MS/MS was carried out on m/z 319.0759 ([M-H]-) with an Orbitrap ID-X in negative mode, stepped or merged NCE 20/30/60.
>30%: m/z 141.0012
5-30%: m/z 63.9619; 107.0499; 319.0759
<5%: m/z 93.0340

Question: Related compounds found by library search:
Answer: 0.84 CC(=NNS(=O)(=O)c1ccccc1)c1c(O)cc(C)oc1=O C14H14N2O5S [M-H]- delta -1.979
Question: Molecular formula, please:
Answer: C15H16N2O4S
Question: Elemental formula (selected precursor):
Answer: C15H15N2O4S-
Question: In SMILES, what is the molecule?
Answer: c1ccc(C)c(OCC(=O)NNS(=O)(=O)c2ccccc2)c1
Question: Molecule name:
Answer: 2-(2-methylphenoxy)-N'-(phenylsulfonyl)acetohydrazide
